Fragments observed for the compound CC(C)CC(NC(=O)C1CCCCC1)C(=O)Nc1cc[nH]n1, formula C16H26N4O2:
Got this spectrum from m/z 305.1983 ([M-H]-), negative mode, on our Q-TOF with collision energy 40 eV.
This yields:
over 30%: 82.042,195.125
5 to 30%: 108.021,222.150
up to 5%: 126.093,137.047,305.199
CCS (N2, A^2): 182.2
